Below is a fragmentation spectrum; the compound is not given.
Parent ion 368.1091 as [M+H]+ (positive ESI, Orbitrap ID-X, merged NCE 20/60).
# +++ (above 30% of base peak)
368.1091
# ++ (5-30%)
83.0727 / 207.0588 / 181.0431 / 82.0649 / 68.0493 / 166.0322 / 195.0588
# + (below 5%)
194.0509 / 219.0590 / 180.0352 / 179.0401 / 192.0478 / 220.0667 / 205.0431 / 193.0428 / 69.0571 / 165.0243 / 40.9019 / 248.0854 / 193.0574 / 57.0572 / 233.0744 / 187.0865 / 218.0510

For [M+H]+ the neutral molecule weighs 368.1091 - 1.0073 = 367.1018.
Formula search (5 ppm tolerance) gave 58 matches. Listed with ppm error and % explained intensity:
C10H22N7O2PS2 +1.1 ppm, 95%
C16H21N3O3S2 -1.7 ppm, 97%
C14H15F2N7OS -2.3 ppm, 98%
Equal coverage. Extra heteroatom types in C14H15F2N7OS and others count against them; C16H21N3O3S2 stands (-1.7 ppm, RDBE 8).
The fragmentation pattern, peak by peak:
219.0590 C11H11N2OS+, loss of C5H11NO2S
207.0588 C10H11N2OS+, loss of C6H11NO2S
195.0588 C9H11N2OS+, loss of C7H11NO2S
194.0509 C9H10N2OS+, loss of C7H12NO2S
181.0431 C8H9N2OS+, loss of C8H13NO2S
166.0322 C8H8NOS+, loss of C8H14N2O2S
83.0727 C5H9N+, loss of C11H13N2O3S2
82.0649 C5H8N+, loss of C11H14N2O3S2
68.0493 C4H6N+, loss of C12H16N2O3S2
Each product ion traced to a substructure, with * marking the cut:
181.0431 *N(*)c1nc2cc(OC)ccc2s1
166.0322 *c1nc2cc(OC)ccc2s1
Formula C16H21N3O3S2 - structure COc1ccc2sc(N3CCCN(S(=O)(=O)C4CC4)CC3)nc2c1.
